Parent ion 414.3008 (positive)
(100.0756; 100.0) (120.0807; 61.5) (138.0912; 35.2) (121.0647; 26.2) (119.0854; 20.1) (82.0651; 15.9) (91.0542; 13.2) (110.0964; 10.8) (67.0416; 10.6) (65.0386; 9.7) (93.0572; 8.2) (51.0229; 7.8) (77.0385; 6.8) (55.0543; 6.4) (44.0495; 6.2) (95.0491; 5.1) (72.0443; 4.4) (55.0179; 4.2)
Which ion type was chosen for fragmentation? [M+H-2H2O]+. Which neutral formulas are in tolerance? C22H39F4N5 (+1.1 ppm), C26H43NO5 (+1.2 ppm), C27H39N5O (-1.8 ppm), C19H41ClFN9 (-2.4 ppm), C21H44ClN5O3 (+3.1 ppm); 15 CHNOPSFCl formulas within 5 ppm. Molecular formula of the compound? C26H43NO5. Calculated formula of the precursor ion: C26H40NO3+. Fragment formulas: 138.0912 C8H12NO+, 121.0647 C8H9O+, 120.0807 C8H10N+, 119.0854 C9H11+, 100.0756 C5H10NO+. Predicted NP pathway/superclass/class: Terpenoids / Steroids. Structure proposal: CC(CCC(=O)NCC(=O)O)C1CCC2C3CCC4CC(O)CCC4(C)C3CC(O)C12C. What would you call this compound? Glycodeoxycholic acid. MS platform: Orbitrap ID-X, MSn scans merged into one pseudo-MS2. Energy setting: stepped or merged NCE 20/30/40/60.
